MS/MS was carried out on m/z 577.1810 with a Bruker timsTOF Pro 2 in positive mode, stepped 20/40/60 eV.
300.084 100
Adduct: [2M+Na]+. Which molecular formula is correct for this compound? C14H15NO5. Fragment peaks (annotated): 300.084 C14H15NNaO5+.
